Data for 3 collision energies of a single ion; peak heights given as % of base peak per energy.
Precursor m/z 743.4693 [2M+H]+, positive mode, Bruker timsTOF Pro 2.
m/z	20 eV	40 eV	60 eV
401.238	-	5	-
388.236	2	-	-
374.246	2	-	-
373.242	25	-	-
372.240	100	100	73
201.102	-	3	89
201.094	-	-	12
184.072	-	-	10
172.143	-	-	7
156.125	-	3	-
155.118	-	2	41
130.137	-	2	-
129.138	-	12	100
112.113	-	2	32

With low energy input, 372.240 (C20H30N5O2+) is the prominent product ion; with high energy input, 129.138 (C7H17N2+) is.
{"fragments": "372.240 C20H30N5O2+; 201.102 C12H13N2O+; 155.118 C8H15N2O+; 129.138 C7H17N2+; 112.113 C7H14N+", "formula": "C20H29N5O2", "smiles": "CCCN1CCC(NC(=O)NC(C)c2ccc(-n3c(C)c[nH]c3=O)cc2)C1"}
